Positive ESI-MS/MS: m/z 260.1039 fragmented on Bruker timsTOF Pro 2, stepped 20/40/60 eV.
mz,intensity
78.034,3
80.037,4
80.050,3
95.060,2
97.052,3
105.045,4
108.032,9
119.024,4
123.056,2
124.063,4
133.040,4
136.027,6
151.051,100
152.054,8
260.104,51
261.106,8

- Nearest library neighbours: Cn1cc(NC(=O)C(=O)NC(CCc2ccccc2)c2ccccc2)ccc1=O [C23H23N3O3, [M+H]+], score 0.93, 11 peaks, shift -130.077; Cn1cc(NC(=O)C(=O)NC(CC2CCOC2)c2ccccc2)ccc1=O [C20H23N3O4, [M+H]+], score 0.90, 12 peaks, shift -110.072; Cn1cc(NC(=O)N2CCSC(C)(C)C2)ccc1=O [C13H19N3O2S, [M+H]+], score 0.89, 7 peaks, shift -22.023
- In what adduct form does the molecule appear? [M+H]+
- Give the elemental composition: C13H13N3O3
- Formula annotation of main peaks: 151.051 C7H7N2O2+, 136.027 C6H4N2O2+, 133.040 C7H5N2O+, 124.063 C6H8N2O+, 119.024 C6H3N2O+, 108.032 C5H4N2O+, 105.045 C6H5N2+, 80.037 C4H4N2+
- DBE: 9
- SMILES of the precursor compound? Cn1cc(NC(=O)c2cc(C3CC3)on2)ccc1=O
- Known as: 5-cyclopropyl-N-(1-methyl-6-oxo-1,6-dihydropyridin-3-yl)-1,2-oxazole-3-carboxamide
